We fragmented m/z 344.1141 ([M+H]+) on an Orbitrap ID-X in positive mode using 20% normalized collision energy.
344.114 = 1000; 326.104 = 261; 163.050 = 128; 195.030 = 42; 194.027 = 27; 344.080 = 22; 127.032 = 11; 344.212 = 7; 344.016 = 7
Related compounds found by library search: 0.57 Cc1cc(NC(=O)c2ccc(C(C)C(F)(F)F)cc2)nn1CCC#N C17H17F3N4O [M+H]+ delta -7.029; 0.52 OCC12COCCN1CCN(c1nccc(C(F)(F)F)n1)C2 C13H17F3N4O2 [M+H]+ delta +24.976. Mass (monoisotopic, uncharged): 343.1069. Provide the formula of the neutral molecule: C19H13N5O2. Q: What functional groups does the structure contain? amide, benzene ring, pyridine, furan, imidazole. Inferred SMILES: N(C(=O)c1cccn2ccnc12)c1ccc2nc(-c3ccco3)[nH]c2c1.
